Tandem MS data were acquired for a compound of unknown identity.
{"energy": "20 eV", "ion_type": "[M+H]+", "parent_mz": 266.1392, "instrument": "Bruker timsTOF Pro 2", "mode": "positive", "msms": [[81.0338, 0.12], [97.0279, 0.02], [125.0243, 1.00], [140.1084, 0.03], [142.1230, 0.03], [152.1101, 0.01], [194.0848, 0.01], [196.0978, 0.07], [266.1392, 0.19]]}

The [M+H]+ assignment implies a neutral mass of 266.1392 - 1.0073 = 265.1319 Da.
Mass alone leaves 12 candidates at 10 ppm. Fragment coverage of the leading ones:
C14H19NO4 +1.9 ppm, 98%
C12H21F2NOS +2.8 ppm, 98%
C9H20ClN5O2 +5.2 ppm, 90%
Rather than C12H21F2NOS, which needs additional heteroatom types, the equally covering C14H19NO4 is selected (+1.9 ppm, RDBE 6).
Assign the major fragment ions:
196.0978 C10H14NO3+, loss of C4H6O
140.1084 C8H14NO+, loss of C6H6O3
125.0243 C6H5O3+, loss of C8H15NO
81.0338 C5H5O+, loss of C9H15NO3
Fragment-to-structure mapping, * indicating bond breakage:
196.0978 *CN(Cc1ccc(C(=O)O)o1)C1CC1
140.1084 *N(CC1CCOC1)C1CC1
125.0243 *Cc1ccc(C(=O)O)o1
81.0338 *Cc1ccc(*)o1
Compound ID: 5-({cyclopropyl[(oxolan-3-yl)methyl]amino}methyl)furan-2-carboxylic acid; molecular formula C14H19NO4; SMILES O=C(O)c1ccc(CN(CC2CCOC2)C2CC2)o1
